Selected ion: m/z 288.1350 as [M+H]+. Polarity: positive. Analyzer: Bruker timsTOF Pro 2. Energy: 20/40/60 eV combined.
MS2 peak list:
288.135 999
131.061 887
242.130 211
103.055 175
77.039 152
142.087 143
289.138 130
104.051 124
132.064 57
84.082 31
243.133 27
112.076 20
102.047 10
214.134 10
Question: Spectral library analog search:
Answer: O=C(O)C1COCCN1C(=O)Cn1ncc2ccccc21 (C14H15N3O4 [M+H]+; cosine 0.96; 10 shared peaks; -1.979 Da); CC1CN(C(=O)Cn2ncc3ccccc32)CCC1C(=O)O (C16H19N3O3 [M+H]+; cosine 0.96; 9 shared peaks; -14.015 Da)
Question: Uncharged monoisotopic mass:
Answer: 287.1270
Question: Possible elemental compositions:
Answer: C15H17N3O3 (+2.5 ppm), C9H18N7O2P (+6.1 ppm), C11H23ClFNO4 (-7.8 ppm); 27 CHNOPSFCl formulas within 10 ppm
Question: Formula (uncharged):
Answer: C15H17N3O3
Question: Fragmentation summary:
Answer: 242.130 C14H16N3O+, 142.087 C7H12NO2+, 131.061 C8H7N2+, 104.051 C7H6N+, 84.082 C5H10N+, 77.039 C6H5+
Question: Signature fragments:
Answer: 77.039 = phenyl
Question: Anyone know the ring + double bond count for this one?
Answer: 9
Question: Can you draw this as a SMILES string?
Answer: CC1(C(=O)O)CCN(C(=O)Cn2ncc3ccccc32)C1
